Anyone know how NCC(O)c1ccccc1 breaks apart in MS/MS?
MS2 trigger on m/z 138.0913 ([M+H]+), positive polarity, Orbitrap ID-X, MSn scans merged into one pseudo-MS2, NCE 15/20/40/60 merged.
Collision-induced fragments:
m/z,norm. int.,label
51.023,19.6,
65.039,5.5,
77.039,26.8,C6H5+
91.054,14.3,C7H7+
93.070,4.7,C7H9+
95.049,24.6,
103.054,55.6,C8H7+
120.081,100.0,C8H10N+
